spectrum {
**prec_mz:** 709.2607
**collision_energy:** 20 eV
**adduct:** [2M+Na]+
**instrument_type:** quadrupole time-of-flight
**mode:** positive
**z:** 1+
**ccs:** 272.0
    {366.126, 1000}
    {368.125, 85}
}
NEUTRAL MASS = 343.1354
FORMULA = C18H21N3O2S
RDBE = 10
